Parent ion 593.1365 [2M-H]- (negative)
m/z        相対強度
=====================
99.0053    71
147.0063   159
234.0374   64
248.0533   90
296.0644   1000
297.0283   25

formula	C13H10F3N3O2
precursor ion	C26H19F6N6O4-
smiles	O=C(c1cc(F)c(F)c(O)c1F)N1CCc2[nH]ncc2C1
instrument	Bruker timsTOF Pro 2
collision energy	60 eV
ccs	275.6
